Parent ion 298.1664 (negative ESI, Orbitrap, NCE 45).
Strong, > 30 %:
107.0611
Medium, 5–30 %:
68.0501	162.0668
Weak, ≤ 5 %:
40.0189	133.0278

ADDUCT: [M-H]-
FORMULA: C16H21N5O
SMILES: CCCc1nccnc1NC(=O)c1cc(C2CC2)nn1CC
